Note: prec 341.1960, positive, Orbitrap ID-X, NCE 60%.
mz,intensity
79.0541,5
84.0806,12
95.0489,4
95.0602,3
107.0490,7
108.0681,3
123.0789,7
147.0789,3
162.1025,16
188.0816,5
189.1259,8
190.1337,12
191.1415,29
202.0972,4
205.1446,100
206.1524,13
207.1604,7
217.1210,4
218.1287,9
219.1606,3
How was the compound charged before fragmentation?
[M+H]+
Formulas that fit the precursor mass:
C12H21FN10O (+1.0 ppm), C16H30F2O3S (+1.0 ppm), C12H29N4O5P (+3.4 ppm), C19H24N4O2 (-3.5 ppm), C11H25FN6O5 (+4.9 ppm); 21 CHNOPSFCl formulas within 5 ppm
Formula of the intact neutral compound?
C19H24N4O2
Identify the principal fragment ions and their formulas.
205.1446 C11H17N4+; 191.1415 C11H17N3+; 162.1025 C9H12N3+
Fingerprint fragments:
84.0806 = tetrahydropyridinium (piperidine type)
Molecular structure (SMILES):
Cc1cc(CNC(=O)COc2ccccc2)nc(N2CCCCC2)n1
